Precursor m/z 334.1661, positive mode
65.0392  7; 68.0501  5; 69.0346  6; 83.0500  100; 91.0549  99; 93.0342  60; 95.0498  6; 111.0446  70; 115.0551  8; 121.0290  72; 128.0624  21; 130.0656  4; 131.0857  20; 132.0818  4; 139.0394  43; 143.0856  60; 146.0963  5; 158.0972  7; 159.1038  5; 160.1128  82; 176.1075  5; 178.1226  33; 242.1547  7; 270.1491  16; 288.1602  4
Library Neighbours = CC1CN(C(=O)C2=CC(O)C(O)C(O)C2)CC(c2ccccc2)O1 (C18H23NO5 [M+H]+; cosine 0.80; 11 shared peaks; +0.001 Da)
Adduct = [M+H]+
Candidate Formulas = C16H28FNOS2 (-2.4 ppm), C18H23NO5 (+3.6 ppm), C9H22F3N7OS (+8.9 ppm), C15H25ClFN3O2 (-9.3 ppm); 34 CHNOPSFCl formulas within 10 ppm
Formula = C18H23NO5
Precursor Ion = C18H24NO5+
Fragments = 160.1128 C11H14N+; 91.0549 C7H7+; 83.0500 C5H7O+
Smiles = O=C(C1=CC(O)C(O)C(O)C1)N1CCC(CO)(c2ccccc2)C1
Instrument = Bruker timsTOF Pro 2
Collision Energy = 40 eV
Ccs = 181.8
